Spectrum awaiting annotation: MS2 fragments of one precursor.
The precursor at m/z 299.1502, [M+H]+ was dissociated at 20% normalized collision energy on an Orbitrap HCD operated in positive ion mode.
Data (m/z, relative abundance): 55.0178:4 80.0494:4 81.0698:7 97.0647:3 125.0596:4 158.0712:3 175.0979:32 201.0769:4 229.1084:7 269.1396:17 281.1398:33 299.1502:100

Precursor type [M+H]+; M(neutral) = 299.1502 - 1.0073 = 298.1429 Da.
5 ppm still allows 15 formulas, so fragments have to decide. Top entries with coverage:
C16H18N4O2 -0.2 ppm, 100%
C8H20ClFN8O -1.1 ppm, 91%
C16H26OS2 +1.4 ppm, 64%
C8H22N6O4S +2.0 ppm, 67%
C13H19FN4O3 -4.0 ppm, 89%
With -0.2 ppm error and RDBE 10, C16H18N4O2 fits the fragments better than the alternatives.
Proposed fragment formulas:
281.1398 C16H17N4O+, loss of water (H2O)
269.1396 C15H17N4O+, loss of formaldehyde (CH2O)
229.1084 C12H13N4O+, loss of C4H6O
175.0979 C9H11N4+, loss of C7H8O2
81.0698 C6H9+, loss of C10H10N4O2
Suggested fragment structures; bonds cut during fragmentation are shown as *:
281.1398 *CCC1(C*)CC1C(=O)Nc1cnn(Cc2ccncc2)c1
229.1084 *CC(*)C(=O)Nc1cnn(Cc2ccncc2)c1
175.0979 *Nc1cnn(Cc2ccncc2)c1
Hence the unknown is C1C(C(=O)Nc2cnn(Cc3ccncc3)c2)C12CCOC2, corresponding to C16H18N4O2.
